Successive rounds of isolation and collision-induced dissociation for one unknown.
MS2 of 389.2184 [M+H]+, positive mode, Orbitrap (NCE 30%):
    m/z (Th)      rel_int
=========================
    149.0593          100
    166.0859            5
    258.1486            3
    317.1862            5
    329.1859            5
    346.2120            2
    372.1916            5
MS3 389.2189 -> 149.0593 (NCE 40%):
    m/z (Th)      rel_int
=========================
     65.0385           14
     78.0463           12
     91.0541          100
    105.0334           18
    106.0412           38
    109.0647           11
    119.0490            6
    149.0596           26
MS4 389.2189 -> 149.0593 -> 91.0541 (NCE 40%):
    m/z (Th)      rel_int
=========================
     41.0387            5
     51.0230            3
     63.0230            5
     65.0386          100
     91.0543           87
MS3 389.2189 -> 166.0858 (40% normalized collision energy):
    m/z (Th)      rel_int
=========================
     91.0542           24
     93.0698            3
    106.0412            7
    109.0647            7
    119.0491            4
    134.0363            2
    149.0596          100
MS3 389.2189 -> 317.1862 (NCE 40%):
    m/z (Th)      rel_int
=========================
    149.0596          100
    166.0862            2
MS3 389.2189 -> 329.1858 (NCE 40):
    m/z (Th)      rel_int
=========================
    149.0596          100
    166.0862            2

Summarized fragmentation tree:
C20H29N4O4+ -(C11H20N4O2)-> C9H9O2+ -(C2H2O2)-> C7H7+
C20H29N4O4+ -(C11H17N3O2)-> C9H12NO2+
C20H29N4O4+ -(C2H4N2O)-> C18H25N2O3+
C20H29N4O4+ -(CH4N2O)-> C19H25N2O3+
FORMULA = C20H28N4O4
SMILES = COc1cc(C)ccc1C(=O)N1CCC2(NC(=O)CCNC(N)=O)CCCC12
